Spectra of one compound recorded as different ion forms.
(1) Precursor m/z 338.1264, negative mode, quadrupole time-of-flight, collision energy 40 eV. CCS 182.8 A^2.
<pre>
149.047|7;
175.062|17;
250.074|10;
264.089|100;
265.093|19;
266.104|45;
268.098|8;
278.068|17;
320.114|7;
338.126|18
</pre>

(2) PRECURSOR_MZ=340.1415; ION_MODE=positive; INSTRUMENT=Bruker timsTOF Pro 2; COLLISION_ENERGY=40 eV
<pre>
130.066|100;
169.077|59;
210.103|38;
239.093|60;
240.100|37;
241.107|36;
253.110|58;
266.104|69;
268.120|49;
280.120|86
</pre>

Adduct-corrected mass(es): 339.1337 from 338.1264 as [M-H]-, 339.1342 from 340.1415 as [M+H]+.
FORMULA: C17H17N5O3
FRAGMENTS: from the [M-H]- precursor, 320.114 C17H14N5O2-; 278.068 C14H8N5O2-; 266.104 C14H12N5O-; 264.089 C14H10N5O-; 250.074 C13H8N5O-
SMILES: O=C(COC)N1CCc2c(Nc3ncnc4onc(C)c34)cccc21
